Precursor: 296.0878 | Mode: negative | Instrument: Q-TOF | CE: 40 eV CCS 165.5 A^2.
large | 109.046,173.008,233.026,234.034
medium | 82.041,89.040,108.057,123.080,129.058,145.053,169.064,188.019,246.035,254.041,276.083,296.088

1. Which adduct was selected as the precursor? [M-H]-
2. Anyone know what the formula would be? C13H16FN3O2S
3. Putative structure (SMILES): Cc1ccc(F)c(S(=O)(=O)Nc2ccnn2C(C)C)c1
